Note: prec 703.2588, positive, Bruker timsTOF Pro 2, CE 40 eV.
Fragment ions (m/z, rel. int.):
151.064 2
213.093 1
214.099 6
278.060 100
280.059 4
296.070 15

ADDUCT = [2M+H]+
FRAGMENTS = 296.070 C12H14N3O4S+
FORMULA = C16H21N3O4S
RDBE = 8
SMILES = Cc1cccc(C(=O)OC(C)(C)C)c1NS(=O)(=O)c1ccn(C)n1
